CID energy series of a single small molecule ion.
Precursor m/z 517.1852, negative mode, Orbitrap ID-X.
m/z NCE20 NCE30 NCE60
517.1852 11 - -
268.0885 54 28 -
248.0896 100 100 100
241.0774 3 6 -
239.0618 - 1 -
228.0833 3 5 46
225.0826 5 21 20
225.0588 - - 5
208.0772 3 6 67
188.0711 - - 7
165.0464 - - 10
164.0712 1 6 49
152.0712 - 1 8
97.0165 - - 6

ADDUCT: [M-H]-
FRAGMENTS: 225.0826 C14H10FN2-; 164.0712 C9H10NO2-
FORMULA: C26H26F4N4O3
SMILES: NC(=O)C(CC1CC1)C(CCC(F)(F)F)C(=O)NC1N=C(c2ccccc2)c2cccc(F)c2NC1=O
